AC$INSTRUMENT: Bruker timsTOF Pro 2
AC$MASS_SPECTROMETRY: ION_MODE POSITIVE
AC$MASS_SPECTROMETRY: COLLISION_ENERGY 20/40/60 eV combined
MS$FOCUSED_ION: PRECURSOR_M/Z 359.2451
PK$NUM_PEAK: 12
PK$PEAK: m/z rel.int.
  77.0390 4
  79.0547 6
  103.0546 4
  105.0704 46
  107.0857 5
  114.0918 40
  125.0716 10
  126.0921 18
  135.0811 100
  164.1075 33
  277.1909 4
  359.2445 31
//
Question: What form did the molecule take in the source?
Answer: [M+H]+
Question: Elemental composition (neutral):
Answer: C20H30N4O2
Question: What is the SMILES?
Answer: O(C)c1ccc(C)cc1CNCC1OCCN(CC)C1c1nccn1C
